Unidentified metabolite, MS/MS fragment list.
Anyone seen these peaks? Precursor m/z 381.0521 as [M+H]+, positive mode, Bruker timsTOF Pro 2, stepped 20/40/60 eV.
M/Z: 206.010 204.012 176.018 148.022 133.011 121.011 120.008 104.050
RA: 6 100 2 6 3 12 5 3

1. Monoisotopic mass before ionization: 380.0442
2. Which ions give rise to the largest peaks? 204.012 C10H6NO2S+, 120.008 C6H2NO2+
3. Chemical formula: C17H11F3N2O3S
4. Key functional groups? amide; benzene ring; pyridine; thiophene; trifluoromethyl
5. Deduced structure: O=C(Nc1cccc(OC(F)(F)F)c1)c1ccc(-c2cccs2)[nH]c1=O
